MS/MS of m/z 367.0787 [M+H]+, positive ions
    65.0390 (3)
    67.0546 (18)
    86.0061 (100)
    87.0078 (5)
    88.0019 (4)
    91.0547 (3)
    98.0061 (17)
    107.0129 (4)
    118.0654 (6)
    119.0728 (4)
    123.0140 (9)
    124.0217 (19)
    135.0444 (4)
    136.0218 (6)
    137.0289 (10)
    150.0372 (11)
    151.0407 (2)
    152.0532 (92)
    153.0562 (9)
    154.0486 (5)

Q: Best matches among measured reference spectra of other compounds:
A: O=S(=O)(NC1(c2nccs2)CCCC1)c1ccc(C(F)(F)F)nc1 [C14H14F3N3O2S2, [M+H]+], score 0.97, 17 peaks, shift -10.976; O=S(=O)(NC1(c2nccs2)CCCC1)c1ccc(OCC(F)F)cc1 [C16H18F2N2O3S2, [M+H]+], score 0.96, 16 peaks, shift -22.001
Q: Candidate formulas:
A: C16H18N2O4S2 (+1.7 ppm), C11H24FO6PS2 (-5.9 ppm), C12H20ClN4O3PS (+8.7 ppm); 160 CHNOPSFCl formulas within 10 ppm
Q: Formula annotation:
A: C16H18N2O4S2
Q: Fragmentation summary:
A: 152.0532 C8H10NS+, 124.0217 C6H6NS+, 86.0061 C3H4NS+
Q: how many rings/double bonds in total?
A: 9
Q: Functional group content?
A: sulfonamide; benzene ring; thiazole
Q: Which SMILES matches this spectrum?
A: O=S(=O)(NC1(c2nccs2)CCCC1)c1ccc2c(c1)OCCO2
Q: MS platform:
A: Bruker timsTOF Pro 2
Q: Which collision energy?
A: 60 eV
Q: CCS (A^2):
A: 179.5
